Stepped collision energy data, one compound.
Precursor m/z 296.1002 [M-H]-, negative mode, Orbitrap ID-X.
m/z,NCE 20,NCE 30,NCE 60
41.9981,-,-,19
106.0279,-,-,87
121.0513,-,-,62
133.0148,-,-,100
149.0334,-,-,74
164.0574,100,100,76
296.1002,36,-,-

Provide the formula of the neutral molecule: C11H15N5O5. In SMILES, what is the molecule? CNc1nc(=O)c2ncn(C3OC(CO)C(O)C3O)c2[nH]1. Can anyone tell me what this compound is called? N2-methyl-guanosine. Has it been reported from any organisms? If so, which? Lactobacillus acidophilus.
